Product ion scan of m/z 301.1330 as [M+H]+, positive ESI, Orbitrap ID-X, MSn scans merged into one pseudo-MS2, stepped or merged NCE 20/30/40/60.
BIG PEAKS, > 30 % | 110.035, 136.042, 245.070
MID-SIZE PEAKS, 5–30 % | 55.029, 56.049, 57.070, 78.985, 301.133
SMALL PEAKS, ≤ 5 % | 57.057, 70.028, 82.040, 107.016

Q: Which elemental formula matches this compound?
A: C12H20N4O3S
Q: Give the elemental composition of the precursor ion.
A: C12H21N4O3S+
Q: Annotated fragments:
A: 245.070 C8H13N4O3S+; 136.042 C4H10NO2S+; 110.035 C4H4N3O+; 78.985 CH3O2S+; 70.028 C3H4NO+; 57.070 C4H9+; 56.049 C3H6N+; 55.029 C2H3N2+
Q: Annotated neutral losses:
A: C4H8 (butene) to 245.070
Q: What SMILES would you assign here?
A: CC(C)(C)n1cc(NC(=O)N2CCS(=O)(=O)CC2)cn1
